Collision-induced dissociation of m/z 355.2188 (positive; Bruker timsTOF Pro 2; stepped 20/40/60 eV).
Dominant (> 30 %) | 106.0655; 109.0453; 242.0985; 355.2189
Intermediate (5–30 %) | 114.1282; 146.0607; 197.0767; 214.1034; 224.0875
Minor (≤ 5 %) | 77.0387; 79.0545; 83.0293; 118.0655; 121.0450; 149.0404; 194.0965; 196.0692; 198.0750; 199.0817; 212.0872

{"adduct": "[M+H]+", "formula": "C22H27FN2O", "smiles": "CN(Cc1ccccc1NC(=O)Cc1ccc(F)cc1)C1CCCCC1", "name": "N-(2-{[cyclohexyl(methyl)amino]methyl}phenyl)-2-(4-fluorophenyl)acetamide"}
